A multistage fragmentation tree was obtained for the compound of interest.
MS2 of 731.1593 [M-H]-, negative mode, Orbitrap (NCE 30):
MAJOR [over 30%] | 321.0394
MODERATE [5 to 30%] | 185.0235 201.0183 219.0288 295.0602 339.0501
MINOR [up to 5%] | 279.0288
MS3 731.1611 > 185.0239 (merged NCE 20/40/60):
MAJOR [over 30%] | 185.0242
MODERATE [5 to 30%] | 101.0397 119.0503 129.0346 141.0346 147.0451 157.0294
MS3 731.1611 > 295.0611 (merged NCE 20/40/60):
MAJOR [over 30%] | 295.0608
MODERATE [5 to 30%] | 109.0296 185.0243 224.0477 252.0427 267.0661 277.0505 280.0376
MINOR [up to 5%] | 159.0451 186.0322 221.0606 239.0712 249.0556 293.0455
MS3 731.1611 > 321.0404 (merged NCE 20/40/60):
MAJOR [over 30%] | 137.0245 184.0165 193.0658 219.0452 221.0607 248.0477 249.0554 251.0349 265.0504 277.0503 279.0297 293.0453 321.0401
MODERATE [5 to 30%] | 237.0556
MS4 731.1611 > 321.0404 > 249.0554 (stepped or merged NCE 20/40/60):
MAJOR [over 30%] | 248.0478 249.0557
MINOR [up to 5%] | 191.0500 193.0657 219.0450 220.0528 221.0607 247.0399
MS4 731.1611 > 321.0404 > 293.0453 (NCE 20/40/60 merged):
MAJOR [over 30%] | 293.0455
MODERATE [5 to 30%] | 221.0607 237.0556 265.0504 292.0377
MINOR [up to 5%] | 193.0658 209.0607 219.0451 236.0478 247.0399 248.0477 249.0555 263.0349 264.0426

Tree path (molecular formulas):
C37H31O16- -(C26H26O13)-> C11H5O3-
C37H31O16- -(C20H20O11)-> C17H11O5-
C37H31O16- -(C19H22O10)-> C18H9O6- -(C2O3)-> C16H9O3-
C37H31O16- -(C19H22O10)-> C18H9O6- -(CO)-> C17H9O5-
{"formula": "C37H32O16", "name": "9'-Methyl lithospermate B", "smiles": "C(=Cc1ccc(O)c2c1C(C(=O)OC(Cc1ccc(O)c(O)c1)C(=O)O)C(c1ccc(O)c(O)c1)O2)C(=O)OC(Cc1ccc(O)c(O)c1)C(=O)OC"}
